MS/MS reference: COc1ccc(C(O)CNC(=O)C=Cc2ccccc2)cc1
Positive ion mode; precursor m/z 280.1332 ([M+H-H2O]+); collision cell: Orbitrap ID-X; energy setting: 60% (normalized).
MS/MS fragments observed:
Mass | INTENSITY (%)
--- | ---
95.0490 | 5
103.0541 | 100
131.0491 | 37
